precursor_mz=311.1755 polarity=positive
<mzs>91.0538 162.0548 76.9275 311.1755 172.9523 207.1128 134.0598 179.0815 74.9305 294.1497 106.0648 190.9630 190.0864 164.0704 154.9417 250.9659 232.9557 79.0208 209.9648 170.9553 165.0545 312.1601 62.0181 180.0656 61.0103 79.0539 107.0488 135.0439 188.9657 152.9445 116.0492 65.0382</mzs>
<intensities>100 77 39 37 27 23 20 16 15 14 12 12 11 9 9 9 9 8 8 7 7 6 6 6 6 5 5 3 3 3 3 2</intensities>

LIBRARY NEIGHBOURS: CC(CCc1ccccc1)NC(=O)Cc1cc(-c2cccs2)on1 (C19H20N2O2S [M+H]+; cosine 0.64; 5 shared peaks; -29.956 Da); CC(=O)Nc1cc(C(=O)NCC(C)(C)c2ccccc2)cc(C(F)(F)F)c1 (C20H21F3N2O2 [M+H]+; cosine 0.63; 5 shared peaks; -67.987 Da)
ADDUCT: [M+H-H2O]+
CANDIDATE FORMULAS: C19H24N2O3 (+0.3 ppm), C12H30ClN4O2P (-2.1 ppm), C15H28F3O2P (+2.7 ppm), C14H25ClN6O (+2.9 ppm), C16H25FN2O4 (-3.2 ppm); 19 CHNOPSFCl formulas within 5 ppm
FORMULA: C19H24N2O3
PRECURSOR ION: C19H23N2O2+
DIAGNOSTIC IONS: 91.0538 = benzyl/tropylium
CLASS: Benzenoids > Benzene and substituted derivatives > Benzoic acids and derivatives
SMILES: CC(CCc1ccccc1)NCC(O)c1ccc(O)c(C(N)=O)c1
NAME: labetalol
INSTRUMENT: Orbitrap ID-X
COLLISION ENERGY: merged NCE 20/30/60
